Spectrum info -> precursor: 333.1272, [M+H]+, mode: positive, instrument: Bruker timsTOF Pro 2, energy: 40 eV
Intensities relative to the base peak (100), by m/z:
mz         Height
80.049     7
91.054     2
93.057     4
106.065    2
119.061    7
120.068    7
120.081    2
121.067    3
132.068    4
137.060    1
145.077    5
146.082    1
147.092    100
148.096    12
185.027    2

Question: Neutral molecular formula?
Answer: C17H20N2O3S
Question: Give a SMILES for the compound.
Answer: COc1ccc(S(=O)(=O)N2CCCC2c2ccncc2)cc1C
